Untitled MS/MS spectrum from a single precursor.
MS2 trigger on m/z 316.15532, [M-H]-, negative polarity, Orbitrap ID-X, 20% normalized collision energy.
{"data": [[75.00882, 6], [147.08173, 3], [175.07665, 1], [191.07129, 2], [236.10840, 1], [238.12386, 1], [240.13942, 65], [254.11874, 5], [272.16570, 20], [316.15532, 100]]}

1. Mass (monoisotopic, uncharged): 317.1627
2. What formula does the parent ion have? C18H22NO4-
3. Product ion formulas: 272.16570 C17H22NO2-, 254.11874 C16H16NO2-, 240.13942 C16H18NO-
4. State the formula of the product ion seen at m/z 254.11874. C16H16NO2-
5. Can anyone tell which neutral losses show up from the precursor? CO2 (carbon dioxide) to 272.16570
6. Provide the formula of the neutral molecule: C18H23NO4
7. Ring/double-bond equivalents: 8
8. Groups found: carboxylic acid, amide, methoxy, benzene ring, pyrrolidine
9. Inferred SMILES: COCC1(C(=O)O)CCN(C(=O)c2ccc3c(c2)CCCC3)C1
